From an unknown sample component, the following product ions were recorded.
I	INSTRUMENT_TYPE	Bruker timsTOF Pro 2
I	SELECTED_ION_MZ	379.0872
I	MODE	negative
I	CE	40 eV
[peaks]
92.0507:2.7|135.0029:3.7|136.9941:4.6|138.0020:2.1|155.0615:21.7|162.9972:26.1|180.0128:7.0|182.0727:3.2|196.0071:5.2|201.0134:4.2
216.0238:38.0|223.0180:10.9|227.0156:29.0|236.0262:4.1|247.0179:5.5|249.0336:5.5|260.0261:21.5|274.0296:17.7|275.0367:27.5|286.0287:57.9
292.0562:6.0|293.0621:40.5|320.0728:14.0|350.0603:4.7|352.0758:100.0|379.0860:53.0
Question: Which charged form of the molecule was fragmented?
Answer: [M-H]-
Question: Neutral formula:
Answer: C19H16N4O3S
Question: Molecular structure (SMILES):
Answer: [nH]1c(Cc2cnn(-c3ccccc3)c2)nc2sc(C(=O)OC)c(C)c2c1=O
